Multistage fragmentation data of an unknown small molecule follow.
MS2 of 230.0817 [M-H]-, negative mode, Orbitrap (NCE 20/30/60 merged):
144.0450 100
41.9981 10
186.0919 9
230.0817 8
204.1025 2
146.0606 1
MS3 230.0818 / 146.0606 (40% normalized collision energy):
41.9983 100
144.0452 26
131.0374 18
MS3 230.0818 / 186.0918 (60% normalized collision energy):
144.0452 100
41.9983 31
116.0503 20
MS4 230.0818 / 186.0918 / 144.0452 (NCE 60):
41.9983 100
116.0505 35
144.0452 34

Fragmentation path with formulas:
C13H12NO3-, minus C4H4O2 gives C9H8NO-
C13H12NO3-, minus CO2 gives C12H12NO-, minus C3H6 gives C9H6NO-
MolecularFormula: C13H13NO3. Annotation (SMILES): CC(C)n1cc(C(=O)O)c2ccccc2c1=O.
